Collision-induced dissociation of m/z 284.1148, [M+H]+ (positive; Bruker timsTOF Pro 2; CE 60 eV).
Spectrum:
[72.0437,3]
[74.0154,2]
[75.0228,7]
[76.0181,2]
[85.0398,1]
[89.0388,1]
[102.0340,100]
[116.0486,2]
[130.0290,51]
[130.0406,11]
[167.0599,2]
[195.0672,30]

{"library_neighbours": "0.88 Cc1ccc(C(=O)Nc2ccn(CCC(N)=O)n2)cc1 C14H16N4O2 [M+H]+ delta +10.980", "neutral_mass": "283.1069", "formula": "C14H13N5O2", "smiles": "N#Cc1ccc(C(=O)Nc2ccn(CCC(N)=O)n2)cc1"}
